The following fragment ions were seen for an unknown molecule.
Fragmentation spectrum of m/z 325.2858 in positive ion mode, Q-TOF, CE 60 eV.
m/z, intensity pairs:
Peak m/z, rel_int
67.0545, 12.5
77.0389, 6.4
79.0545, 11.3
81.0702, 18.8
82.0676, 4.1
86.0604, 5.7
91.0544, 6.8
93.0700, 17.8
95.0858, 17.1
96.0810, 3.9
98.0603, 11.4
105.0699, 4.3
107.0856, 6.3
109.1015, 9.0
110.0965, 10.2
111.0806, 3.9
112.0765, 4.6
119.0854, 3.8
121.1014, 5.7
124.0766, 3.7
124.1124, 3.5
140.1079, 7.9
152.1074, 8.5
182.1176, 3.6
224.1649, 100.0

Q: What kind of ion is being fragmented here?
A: [M+H]+
Q: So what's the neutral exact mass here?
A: 324.2777
Q: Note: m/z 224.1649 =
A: C13H22NO2+
Q: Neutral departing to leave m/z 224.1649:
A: C6H15N
Q: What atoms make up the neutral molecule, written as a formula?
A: C19H36N2O2
Q: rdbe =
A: 3
Q: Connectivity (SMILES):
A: CCCN(CCC)CCCC(=O)N1CCC2(CCOCC2)CC1
